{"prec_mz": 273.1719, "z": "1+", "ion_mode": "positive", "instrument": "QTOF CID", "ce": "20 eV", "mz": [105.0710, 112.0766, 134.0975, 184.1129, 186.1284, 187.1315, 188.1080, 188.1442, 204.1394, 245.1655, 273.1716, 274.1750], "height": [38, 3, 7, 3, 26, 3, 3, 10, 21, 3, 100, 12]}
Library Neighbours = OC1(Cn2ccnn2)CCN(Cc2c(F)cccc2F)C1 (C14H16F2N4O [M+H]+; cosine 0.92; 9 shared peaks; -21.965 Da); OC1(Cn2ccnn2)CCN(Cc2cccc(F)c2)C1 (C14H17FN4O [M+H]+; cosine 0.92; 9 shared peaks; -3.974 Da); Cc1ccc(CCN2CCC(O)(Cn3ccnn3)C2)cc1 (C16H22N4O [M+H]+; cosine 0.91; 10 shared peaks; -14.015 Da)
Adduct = [M+H]+
Neutral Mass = 272.1637
Formula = C15H20N4O
Smiles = OC1(Cn2ccnn2)CCN(CCc2ccccc2)C1
Name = 1-(2-phenylethyl)-3-[(1H-1,2,3-triazol-1-yl)methyl]pyrrolidin-3-ol
